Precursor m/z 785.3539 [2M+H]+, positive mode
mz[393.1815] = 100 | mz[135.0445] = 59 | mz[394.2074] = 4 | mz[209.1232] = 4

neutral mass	392.1736
formula	C23H24N2O4
fragments	393.1815 C23H25N2O4+, 135.0445 C8H7O2+
rdbe	13
smiles	O=C1CCc2cc(C(=O)N(Cc3ccc4c(c3)OCO4)C3CCCC3)ccc2N1
instrument	Bruker timsTOF Pro 2
collision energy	20/40/60 eV combined
ccs	277.6
